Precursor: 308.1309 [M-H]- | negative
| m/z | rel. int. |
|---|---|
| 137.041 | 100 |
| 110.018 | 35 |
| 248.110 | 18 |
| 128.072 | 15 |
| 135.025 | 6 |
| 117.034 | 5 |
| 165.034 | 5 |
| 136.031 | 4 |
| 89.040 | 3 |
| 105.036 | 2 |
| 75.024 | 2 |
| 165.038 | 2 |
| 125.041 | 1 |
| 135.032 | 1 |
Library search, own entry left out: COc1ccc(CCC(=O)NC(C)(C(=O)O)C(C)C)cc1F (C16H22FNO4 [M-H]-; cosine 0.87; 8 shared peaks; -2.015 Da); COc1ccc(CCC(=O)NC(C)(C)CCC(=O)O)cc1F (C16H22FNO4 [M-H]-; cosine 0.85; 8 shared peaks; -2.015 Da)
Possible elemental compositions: C16H20FNO4 (+1.7 ppm), C14H22F3NOS (+2.4 ppm), C12H19N7OS (+3.2 ppm), C11H21ClFN5O2 (+4.5 ppm), C16H21ClFN3 (-8.5 ppm); 31 CHNOPSFCl formulas within 10 ppm
Which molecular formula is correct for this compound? C16H20FNO4
Precursor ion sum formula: C16H19FNO4-
Fragmentation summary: 248.110 C14H15FNO2-; 137.041 C8H6FO-; 135.025 C8H4FO-; 128.072 C6H10NO2-; 110.018 C6H3FO-
double_bond_equivalents: 7
Proposed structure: COc1ccc(CCC(=O)N2CCC(C(=O)O)CC2)cc1F
MS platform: Bruker timsTOF Pro 2
Collision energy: 60 eV
Collision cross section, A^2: 169.5
